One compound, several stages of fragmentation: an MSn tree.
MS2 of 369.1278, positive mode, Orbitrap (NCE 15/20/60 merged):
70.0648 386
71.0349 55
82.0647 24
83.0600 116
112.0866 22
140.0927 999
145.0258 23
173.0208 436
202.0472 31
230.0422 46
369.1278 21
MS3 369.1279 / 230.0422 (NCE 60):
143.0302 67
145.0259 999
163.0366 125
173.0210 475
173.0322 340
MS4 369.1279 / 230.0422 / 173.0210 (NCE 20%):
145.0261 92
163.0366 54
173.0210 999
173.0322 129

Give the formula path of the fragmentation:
C15H16F3N6O2+, minus C5H9N5 gives C10H7F3NO2+, minus C2H3NO gives C8H4F3O+
1. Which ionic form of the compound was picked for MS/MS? [M+H]+
2. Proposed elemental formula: C15H15F3N6O2
3. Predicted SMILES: O=C(NCC(=O)N1CCCC1c1nn[nH]n1)c1ccc(C(F)(F)F)cc1
